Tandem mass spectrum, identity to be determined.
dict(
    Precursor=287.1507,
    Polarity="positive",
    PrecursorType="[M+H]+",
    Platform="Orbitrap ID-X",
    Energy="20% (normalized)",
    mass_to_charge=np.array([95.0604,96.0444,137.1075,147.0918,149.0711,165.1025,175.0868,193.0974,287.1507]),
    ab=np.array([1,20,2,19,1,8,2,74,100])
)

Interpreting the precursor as [M+H]+ gives M = 287.1507 - 1.0073, i.e. 286.1434 Da.
Candidates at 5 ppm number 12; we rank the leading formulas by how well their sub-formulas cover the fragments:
C15H18N4O2 +1.6 ppm, 100%
C12H19FN4O3 -2.4 ppm, 98%
C13H23N2O3P -4.2 ppm, 98%
Result: C15H18N4O2 (+1.6 ppm, RDBE 9). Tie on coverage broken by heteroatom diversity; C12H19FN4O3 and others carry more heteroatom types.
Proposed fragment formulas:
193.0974 C10H13N2O2+, loss of C5H6N2
165.1025 C9H13N2O+, loss of C6H6N2O
147.0918 C9H11N2+, loss of C6H8N2O2
These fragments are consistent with 1-methyl-3-(oxan-4-yl)-N-(pyridin-4-yl)-1H-pyrazole-4-carboxamide, C15H18N4O2 (Cn1cc(C(=O)Nc2ccncc2)c(C2CCOCC2)n1).
